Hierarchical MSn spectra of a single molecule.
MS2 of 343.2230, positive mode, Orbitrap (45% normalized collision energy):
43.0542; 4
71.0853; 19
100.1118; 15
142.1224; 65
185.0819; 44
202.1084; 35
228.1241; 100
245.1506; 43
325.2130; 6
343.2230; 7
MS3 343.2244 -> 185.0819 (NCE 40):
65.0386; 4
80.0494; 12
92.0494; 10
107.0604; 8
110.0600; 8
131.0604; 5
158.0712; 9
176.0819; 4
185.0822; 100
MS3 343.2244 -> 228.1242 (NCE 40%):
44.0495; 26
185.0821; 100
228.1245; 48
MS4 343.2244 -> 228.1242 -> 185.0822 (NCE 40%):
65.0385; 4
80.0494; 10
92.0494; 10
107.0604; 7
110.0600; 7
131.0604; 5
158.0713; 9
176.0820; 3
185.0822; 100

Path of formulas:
C18H27N6O+ -(C8H18N2O)-> C10H9N4+
C18H27N6O+ -(C6H13NO)-> C12H14N5+ -(C2H5N)-> C10H9N4+
What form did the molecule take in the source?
[M+H]+
Molecular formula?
C18H26N6O
Structure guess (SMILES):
CCC(CC)C(=O)NCCNc1ccc(Nc2cccc(C)n2)nn1
